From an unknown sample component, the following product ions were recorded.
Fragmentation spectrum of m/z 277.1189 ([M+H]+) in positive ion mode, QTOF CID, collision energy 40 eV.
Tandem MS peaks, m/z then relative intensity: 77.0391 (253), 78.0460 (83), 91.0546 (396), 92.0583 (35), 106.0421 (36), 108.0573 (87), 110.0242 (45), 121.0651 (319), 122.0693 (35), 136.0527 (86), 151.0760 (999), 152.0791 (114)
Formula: C14H16N2O4. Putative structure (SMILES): COc1cc(CNC(=O)c2cc(C)no2)cc(OC)c1.
